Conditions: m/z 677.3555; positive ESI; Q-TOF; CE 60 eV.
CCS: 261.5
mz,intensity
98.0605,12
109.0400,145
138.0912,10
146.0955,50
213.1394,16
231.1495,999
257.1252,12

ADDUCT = [2M+H]+
FORMULA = C19H22N4O2
NAME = 1-{2-[1-(5-methyl-1H-pyrazole-4-carbonyl)-2,3-dihydro-1H-indol-3-yl]ethyl}pyrrolidin-2-one
SMILES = c1ccc2c(c1)N(C(=O)c1cn[nH]c1C)CC2CCN1CCCC1=O
